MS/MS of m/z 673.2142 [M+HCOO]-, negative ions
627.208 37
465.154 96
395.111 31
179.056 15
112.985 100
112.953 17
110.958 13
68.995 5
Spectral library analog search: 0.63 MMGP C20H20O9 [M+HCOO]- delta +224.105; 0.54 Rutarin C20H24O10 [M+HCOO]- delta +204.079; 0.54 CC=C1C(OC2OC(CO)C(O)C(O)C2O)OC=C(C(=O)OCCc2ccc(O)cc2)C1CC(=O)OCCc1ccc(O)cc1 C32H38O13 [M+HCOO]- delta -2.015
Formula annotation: C32H36O13
Q: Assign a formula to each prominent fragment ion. 627.208 C32H35O13-; 465.154 C26H25O8-; 179.056 C6H11O6-
Which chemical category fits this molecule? Macrolides and analogues
Report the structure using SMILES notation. CC=C1C(OC2OC(CO)C(O)C(O)C2O)OC=C2C(=O)OCCc3ccc(O)c(c3)Oc3ccc(cc3)CCOC(=O)CC21
Found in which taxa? Fraxinus uhdei
Which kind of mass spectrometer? Orbitrap ID-X
Energy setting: NCE 15
